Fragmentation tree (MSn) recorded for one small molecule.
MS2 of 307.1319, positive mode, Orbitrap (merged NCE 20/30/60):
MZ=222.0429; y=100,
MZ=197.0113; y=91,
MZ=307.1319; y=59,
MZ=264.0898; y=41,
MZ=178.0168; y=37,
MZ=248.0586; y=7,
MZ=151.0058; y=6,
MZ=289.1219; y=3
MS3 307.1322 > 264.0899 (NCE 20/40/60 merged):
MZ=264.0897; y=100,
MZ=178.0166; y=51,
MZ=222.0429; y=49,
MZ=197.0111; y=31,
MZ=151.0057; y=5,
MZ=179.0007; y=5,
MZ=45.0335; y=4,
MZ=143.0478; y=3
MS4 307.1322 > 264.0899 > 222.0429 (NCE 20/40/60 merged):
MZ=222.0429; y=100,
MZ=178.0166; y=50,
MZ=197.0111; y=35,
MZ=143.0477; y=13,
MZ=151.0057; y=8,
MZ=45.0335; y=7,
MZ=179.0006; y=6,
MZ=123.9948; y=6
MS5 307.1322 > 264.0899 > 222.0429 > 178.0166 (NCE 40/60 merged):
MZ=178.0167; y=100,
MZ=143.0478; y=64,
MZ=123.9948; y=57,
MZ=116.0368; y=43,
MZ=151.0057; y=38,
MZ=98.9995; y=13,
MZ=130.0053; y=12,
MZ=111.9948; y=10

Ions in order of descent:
C15H20ClN4O+ -(C2H5N)-> C13H15ClN3O+ -(C3H6)-> C10H9ClN3O+ -(C2H4O)-> C8H5ClN3+
{"adduct": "[M+H]+", "formula": "C15H19ClN4O", "smiles": "CCCN1CCN(C(=O)c2cn3cc(Cl)ccc3n2)CC1", "name": "1-{6-CHLOROIMIDAZO[1,2-A]PYRIDINE-2-CARBONYL}-4-PROPYLPIPERAZINE"}
